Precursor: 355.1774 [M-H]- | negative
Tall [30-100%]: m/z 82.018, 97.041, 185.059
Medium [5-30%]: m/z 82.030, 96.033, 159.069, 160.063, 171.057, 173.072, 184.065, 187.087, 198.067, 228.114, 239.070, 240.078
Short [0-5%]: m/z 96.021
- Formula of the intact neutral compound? C19H24N4O3
- Known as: N-(5-methyl-1,2-oxazol-3-yl)-2-[(2-oxo-1-propyl-1,2,3,4-tetrahydroquinolin-6-yl)amino]propanamide
- Resolved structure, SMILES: CCCN1C(=O)CCc2cc(NC(C)C(=O)Nc3cc(C)on3)ccc21
- Which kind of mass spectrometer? Bruker timsTOF Pro 2
- Energy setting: 60 eV
- CCS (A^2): 201.6
